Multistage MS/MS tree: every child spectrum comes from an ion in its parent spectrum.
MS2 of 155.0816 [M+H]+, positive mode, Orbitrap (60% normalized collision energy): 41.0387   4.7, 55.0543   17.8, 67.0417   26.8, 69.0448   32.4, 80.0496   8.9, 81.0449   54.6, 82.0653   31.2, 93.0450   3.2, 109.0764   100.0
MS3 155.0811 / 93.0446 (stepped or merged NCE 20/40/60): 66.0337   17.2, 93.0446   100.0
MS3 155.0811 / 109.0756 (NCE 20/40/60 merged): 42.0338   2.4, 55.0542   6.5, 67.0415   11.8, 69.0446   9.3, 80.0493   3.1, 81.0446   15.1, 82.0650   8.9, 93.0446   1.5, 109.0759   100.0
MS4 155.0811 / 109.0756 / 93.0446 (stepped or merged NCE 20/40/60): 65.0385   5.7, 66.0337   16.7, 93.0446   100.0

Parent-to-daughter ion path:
C7H11N2O2+, minus C2H6O2 gives C5H5N2+
C7H11N2O2+, minus CH2O2 gives C6H9N2+, minus CH4 gives C5H5N2+
- Formula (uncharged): C7H10N2O2
- SMILES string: CC(C)(C(=O)O)c1cnc[nH]1
